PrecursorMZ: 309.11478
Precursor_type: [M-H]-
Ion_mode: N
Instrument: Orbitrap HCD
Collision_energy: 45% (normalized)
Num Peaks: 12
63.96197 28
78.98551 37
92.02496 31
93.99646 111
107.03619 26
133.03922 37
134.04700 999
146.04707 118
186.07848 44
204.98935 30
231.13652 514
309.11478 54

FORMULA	C12H18N6O2S
FRAGMENTS	231.13652 C11H15N6-; 186.07848 C9H8N5-; 146.04707 C6H4N5-; 134.04700 C5H4N5-; 93.99646 CH4NO2S-
GROUPS	sulfonamide; piperidine; pyrazole; pyrimidine
NAME	N-[(1-methanesulfonylpiperidin-4-yl)methyl]-1H-pyrazolo[3,4-d]pyrimidin-4-amine
SMILES	CS(=O)(=O)N1CCC(CNc2ncnc3[nH]ncc23)CC1
